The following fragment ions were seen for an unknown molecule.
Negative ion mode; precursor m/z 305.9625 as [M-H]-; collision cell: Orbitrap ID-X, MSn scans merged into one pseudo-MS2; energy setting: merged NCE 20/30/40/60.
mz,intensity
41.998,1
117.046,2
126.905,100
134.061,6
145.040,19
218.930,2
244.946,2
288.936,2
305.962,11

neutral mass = 306.9705
precursor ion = C9H9INO3-
fragments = 134.061 C8H8NO-; 126.905 I-
diagnostic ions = 126.905 = iodide
formula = C9H10INO3
rdbe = 5
class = Organic acids and derivatives > Carboxylic acids and derivatives > Amino acids, peptides, and analogues
np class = Amino acids and Peptides / Small peptides / Aminoacids
groups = carboxylic acid, phenol, primary amine, benzene ring
name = 3-Iodo-L-tyrosine
smiles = NC(Cc1ccc(O)c(I)c1)C(=O)O
